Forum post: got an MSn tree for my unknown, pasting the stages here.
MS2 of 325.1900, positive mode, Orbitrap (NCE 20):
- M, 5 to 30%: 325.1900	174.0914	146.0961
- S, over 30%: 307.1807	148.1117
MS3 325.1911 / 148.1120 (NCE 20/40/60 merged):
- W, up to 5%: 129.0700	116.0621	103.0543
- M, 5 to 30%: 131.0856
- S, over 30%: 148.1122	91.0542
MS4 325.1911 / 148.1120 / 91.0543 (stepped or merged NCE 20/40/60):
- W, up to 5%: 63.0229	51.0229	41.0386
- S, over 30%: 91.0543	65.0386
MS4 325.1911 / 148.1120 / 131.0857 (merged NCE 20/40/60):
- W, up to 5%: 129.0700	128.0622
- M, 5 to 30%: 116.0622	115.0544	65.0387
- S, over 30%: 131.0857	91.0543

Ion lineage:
C20H25N2O2+, minus C10H11NO2 gives C10H14N+, minus C3H7N gives C7H7+
C20H25N2O2+, minus C10H11NO2 gives C10H14N+, minus H3N gives C10H11+
Precursor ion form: [M+H]+
Best-fit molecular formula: C20H24N2O2
What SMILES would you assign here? CC(O)c1ccc(CNC(=O)N2CCC(c3ccccc3)C2)cc1
